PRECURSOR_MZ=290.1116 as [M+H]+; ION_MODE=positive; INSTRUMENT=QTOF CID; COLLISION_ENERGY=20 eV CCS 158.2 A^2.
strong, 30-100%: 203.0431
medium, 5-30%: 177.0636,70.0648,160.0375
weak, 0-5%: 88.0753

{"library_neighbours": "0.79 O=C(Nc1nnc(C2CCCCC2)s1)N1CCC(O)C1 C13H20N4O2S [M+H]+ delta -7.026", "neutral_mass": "289.1038", "formula": "C12H14F3N3O2", "precursor_ion": "C12H15F3N3O2+", "smiles": "O=C(NCc1cccc(C(F)(F)F)n1)NC1CC1CO", "name": "3-[(1R,2R)-2-(hydroxymethyl)cyclopropyl]-1-{[6-(trifluoromethyl)pyridin-2-yl]methyl}urea"}
